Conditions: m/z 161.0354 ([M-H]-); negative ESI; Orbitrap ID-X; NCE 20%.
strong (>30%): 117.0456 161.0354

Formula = C8H6N2O2
Fragments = 117.0456 C7H5N2-
Smiles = O=C(O)c1cccc2[nH]cnc12
